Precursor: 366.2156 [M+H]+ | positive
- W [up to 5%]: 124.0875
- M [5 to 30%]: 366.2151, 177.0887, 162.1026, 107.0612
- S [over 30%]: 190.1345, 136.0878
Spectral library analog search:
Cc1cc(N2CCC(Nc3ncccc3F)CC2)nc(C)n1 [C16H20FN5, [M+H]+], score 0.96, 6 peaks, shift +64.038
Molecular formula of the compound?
C18H23N9
Major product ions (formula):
190.1345 C11H16N3+; 177.0887 C7H9N6+; 162.1026 C9H12N3+; 136.0878 C7H10N3+; 124.0875 C6H10N3+; 107.0612 C6H7N2+
What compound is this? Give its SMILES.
Cc1cc(N2CCC(Nc3cc(-n4cccn4)nc(N)n3)CC2)nc(C)n1
Name:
N4-[1-(2,6-dimethylpyrimidin-4-yl)piperidin-4-yl]-6-(1H-pyrazol-1-yl)pyrimidine-2,4-diamine
Which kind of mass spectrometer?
Bruker timsTOF Pro 2
Energy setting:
40 eV
Collision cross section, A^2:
183.6
